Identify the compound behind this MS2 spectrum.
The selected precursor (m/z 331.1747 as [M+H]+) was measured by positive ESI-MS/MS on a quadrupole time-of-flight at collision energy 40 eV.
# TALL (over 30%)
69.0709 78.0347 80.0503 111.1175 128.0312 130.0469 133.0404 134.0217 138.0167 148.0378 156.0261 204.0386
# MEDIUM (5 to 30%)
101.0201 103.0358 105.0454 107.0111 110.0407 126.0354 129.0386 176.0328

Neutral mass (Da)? 330.1667. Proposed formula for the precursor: C15H22F3N4O+. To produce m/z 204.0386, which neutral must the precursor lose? C8H17N. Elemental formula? C15H21F3N4O. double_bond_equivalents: 6. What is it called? 1-cyclopropyl-N-(2,2-dimethylcyclohexyl)-5-(trifluoromethyl)-1H-1,2,3-triazole-4-carboxamide. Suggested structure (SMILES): CC1(C)CCCCC1NC(=O)c1nnn(C2CC2)c1C(F)(F)F.
